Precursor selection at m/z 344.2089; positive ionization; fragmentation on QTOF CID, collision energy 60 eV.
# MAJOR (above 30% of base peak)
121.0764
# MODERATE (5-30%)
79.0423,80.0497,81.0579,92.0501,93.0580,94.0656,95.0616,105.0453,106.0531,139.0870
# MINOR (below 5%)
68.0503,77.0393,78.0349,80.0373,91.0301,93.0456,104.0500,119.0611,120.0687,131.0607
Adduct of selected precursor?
[M+H]+
Determine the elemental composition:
C18H25N5O2
Proposed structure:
COCC1CN(C(=O)c2cc(N(C)C)ccn2)CC1c1cnn(C)c1
